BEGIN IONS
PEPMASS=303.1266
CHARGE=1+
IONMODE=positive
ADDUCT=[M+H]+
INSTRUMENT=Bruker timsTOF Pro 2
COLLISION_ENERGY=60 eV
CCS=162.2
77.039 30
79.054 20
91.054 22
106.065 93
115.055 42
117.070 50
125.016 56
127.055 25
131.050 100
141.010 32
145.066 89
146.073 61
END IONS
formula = C17H19ClN2O
name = 9-chloro-N-[(3-methylpyridin-2-yl)methyl]-2,3,4,5-tetrahydro-1-benzoxepin-5-amine
smiles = Cc1cccnc1CNC1CCCOc2c(Cl)cccc21
